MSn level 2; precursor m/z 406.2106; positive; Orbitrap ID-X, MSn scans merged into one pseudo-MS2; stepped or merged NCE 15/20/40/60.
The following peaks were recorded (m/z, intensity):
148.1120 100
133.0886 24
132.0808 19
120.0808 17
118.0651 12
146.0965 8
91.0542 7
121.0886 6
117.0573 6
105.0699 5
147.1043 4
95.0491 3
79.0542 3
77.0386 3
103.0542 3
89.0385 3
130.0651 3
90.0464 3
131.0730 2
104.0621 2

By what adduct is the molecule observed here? [M+H]+
Molecular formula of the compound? C22H26F3N3O
What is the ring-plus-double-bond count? 10
What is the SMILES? CC(NC(=O)C1CNCC1c1ccc(C(F)(F)F)cc1)c1ccc(N(C)C)cc1
